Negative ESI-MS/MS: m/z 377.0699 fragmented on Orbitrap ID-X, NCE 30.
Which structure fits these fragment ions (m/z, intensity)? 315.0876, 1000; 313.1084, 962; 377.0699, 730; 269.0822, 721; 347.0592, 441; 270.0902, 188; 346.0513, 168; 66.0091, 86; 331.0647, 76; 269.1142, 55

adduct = [M+HCOO]-
neutral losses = CH2O2 (formic acid from the adduct) to 331.0647
formula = C18H12N4OS
name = SCR7 pyrazine
smiles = O=c1[nH]c(=S)[nH]c2nc(-c3ccccc3)c(-c3ccccc3)nc12
